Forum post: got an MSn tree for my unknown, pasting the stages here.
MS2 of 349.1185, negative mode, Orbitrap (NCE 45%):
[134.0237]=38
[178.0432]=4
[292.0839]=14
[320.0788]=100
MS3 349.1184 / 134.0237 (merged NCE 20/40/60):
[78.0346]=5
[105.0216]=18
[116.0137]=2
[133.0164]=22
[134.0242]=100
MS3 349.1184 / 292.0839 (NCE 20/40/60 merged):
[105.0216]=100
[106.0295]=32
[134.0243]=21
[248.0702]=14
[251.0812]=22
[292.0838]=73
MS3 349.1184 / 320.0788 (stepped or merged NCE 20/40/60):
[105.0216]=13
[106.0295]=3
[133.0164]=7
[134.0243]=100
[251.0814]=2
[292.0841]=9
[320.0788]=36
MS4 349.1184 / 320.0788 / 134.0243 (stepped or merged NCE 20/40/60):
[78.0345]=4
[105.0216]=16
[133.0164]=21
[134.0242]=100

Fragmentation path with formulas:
C20H17N2O4-, minus C3H5O gives C17H12N2O3-
C20H17N2O4-, minus C2H5 gives C18H12N2O4-
Q: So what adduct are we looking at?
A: [M-H]-
Q: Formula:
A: C20H18N2O4
Q: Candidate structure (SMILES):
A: c1(C)cccc2c1Oc1nc(-c3cccc(OCC)c3O)[nH]c(=O)c1C2
